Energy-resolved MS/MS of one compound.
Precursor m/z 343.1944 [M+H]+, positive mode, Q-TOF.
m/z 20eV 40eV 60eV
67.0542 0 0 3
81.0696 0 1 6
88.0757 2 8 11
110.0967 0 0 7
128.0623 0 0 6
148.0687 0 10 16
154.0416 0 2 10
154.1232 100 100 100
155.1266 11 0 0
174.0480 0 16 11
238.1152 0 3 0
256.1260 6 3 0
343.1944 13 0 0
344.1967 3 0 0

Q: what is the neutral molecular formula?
C16H24F2N4O2
Structure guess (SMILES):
c1cc(NC(=O)CC2(N3CCOCC3)CCCC2)nn1CC(F)F
Name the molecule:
N-[1-(2,2-difluoroethyl)-1H-pyrazol-3-yl]-2-[1-(morpholin-4-yl)cyclopentyl]acetamide
